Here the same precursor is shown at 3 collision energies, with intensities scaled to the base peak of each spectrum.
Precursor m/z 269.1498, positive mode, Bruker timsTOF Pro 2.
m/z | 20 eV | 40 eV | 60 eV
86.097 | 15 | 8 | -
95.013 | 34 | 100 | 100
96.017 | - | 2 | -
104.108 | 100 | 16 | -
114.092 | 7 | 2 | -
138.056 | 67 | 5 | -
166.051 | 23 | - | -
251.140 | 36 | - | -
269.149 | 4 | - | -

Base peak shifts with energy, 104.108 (C5H14NO+) first, then 95.013 (C5H3O2+) at the top of the ramp.
What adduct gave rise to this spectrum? [M+H]+. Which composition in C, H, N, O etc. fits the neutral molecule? C13H20N2O4. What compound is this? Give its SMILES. CCCN(CCO)C(=O)C(C)NC(=O)c1ccoc1. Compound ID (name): 2-[(furan-3-yl)formamido]-N-(2-hydroxyethyl)-N-propylpropanamide.
